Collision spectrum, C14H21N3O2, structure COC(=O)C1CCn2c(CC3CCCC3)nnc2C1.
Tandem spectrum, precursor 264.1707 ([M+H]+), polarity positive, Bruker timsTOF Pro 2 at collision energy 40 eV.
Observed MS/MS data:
264.172	100	C14H22N3O2+
204.150	96	C12H18N3+
136.087	37	C7H10N3+
195.101	18	C9H13N3O2+
95.061	9
135.079	9
134.072	7	C7H8N3+
122.072	6	C6H8N3+
